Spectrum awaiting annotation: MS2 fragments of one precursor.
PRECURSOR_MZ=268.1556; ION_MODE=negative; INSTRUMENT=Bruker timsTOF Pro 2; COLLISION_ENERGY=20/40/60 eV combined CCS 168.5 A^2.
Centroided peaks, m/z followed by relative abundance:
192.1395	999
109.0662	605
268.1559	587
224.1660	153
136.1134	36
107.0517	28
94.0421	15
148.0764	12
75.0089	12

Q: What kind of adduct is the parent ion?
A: [M-H]-
Q: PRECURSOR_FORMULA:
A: C14H22NO4-
Q: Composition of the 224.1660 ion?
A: C13H22NO2-
Q: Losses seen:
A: CO2 (carbon dioxide) to 224.1660
Q: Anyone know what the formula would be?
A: C14H23NO4
Q: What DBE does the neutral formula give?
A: 4
Q: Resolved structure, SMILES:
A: O(C)CC1(C(=O)O)CCN(C(=O)C(C)CC(=C)C)C1
